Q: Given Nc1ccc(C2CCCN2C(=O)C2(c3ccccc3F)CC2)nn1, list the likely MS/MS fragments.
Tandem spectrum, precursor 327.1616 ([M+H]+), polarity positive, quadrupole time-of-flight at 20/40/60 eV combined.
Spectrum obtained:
abundant	135.0615 [C9H8F+], 148.0877, 327.1625 [C18H20FN4O+]
less abundant	109.0461 [C7H6F+], 115.0554, 131.0615
low abundance	121.0770, 146.0722
